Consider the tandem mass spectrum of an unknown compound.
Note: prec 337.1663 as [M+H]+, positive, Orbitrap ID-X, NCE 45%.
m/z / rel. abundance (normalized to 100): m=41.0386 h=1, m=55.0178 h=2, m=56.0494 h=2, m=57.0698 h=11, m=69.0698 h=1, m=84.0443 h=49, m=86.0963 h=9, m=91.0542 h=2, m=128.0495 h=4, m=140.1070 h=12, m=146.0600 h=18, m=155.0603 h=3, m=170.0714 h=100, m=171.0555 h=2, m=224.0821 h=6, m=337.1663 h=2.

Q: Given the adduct [M+H]+, what is the neutral mass? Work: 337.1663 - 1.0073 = 336.1590 Da.
Entry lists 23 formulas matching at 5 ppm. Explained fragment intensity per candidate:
C10H22FN8O2P +0.9 ppm, 89%
C19H20N4O2 +1.2 ppm, 100%
C16H21FN4O3 -2.2 ppm, 97%
C9H18F2N10O2 +2.4 ppm, 90%
C19H20N4O2 was retained as the molecular formula: +1.2 ppm, RDBE 12, best fragment agreement.
Candidate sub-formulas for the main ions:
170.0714 C10H8N3+, loss of C9H13NO2
140.1070 C8H14NO+, loss of C11H7N3O
86.0963 C5H12N+, loss of C14H9N3O2
84.0443 C4H6NO+, loss of C15H15N3O
57.0698 C4H9+, loss of C15H12N4O2; butyl cation
Final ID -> CC(C)CN1CC(c2nc(-c3nccc4ccccc34)no2)CC1=O | C19H20N4O2
